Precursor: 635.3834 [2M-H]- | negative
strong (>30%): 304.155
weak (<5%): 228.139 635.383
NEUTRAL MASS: 318.1943
FORMULA: C18H26N2O3
RDBE: 7
SMILES: CCOc1ccccc1C(CC(=O)N1CCCCC1)NC(C)=O
NAME: N-[1-(2-ethoxyphenyl)-3-oxo-3-(piperidin-1-yl)propyl]acetamide
INSTRUMENT: Bruker timsTOF Pro 2
COLLISION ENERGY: 20 eV
CCS: 249.6
